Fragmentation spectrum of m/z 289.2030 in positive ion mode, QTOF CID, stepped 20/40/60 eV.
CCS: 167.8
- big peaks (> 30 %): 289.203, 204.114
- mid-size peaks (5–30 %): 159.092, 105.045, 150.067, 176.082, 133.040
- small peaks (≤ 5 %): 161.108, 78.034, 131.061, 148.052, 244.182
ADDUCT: [M+H]+
NEUTRAL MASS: 288.1950
FRAGMENTS: 204.114 C11H14N3O+; 176.082 C9H10N3O+; 159.092 C10H11N2+; 150.067 C7H8N3O+; 105.045 C6H5N2+
NEUTRAL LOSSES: C5H11N (piperidine) to 204.114
FORMULA: C16H24N4O
GROUPS: amide, tertiary amine, aniline nitrogen, pyridine, piperidine
SMILES: NC(=O)c1cc(N2CCC(N3CCCCC3)CC2)ccn1
